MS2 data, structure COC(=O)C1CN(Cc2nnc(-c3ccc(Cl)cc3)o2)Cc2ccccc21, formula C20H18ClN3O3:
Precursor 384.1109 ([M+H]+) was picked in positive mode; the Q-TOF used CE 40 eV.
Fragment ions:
103.055 [20] (C8H7+);
144.081 [62] (C10H10N+);
146.097 [53] (C10H12N+);
176.107 [73] (C11H14NO+);
204.102 [999] (C12H14NO2+)
